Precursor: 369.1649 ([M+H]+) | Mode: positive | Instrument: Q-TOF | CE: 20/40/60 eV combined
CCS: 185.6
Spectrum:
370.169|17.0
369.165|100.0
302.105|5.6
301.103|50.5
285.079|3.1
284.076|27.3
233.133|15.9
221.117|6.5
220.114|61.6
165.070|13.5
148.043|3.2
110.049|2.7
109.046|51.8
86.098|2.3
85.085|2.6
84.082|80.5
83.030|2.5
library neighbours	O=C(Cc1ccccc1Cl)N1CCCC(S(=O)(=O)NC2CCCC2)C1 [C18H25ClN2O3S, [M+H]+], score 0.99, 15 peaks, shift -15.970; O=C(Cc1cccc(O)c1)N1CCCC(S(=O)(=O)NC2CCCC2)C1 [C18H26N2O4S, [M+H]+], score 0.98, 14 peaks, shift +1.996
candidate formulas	C18H25FN2O3S (+1.7 ppm), C10H22ClFN10O2 (-6.4 ppm), C14H26F5O3P (+9.9 ppm); 82 CHNOPSFCl formulas within 10 ppm
formula	C18H25FN2O3S
precursor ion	C18H26FN2O3S+
fragments	220.114 C13H15FNO+; 109.046 C7H6F+; 84.082 C5H10N+
smiles	O=C(Cc1ccc(F)cc1)N1CCCC(S(=O)(=O)NC2CCCC2)C1
